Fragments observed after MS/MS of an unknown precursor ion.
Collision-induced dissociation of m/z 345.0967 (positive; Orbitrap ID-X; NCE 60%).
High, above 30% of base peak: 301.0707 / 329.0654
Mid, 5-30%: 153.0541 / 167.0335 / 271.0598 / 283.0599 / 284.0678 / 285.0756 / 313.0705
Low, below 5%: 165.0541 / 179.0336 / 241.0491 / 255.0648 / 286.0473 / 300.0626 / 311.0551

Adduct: [M+H]+
Formula: C18H16O7
Name: Quercetin 3',4',7-trimethyl ether
Smiles: COc1cc(O)c2c(=O)c(O)c(-c3ccc(OC)c(OC)c3)oc2c1
